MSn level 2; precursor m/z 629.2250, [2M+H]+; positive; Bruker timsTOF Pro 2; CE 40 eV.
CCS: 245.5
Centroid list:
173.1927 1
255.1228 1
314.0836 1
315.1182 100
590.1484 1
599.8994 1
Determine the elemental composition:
C14H19FN2O3S
